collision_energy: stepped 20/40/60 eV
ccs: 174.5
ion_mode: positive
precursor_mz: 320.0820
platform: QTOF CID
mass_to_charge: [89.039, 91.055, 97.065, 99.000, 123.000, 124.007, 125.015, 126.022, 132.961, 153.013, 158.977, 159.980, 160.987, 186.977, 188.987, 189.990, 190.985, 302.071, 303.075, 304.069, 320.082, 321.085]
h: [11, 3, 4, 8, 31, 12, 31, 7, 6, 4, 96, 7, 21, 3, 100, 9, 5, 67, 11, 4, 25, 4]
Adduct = [M+H]+
Precursor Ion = C14H20Cl2NO3+
Formula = C14H19Cl2NO3
Smiles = N(Cc1cc(Cl)cc(Cl)c1OC)CC1(O)CCOCC1
Name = 4-({[(3,5-dichloro-2-methoxyphenyl)methyl]amino}methyl)oxan-4-ol
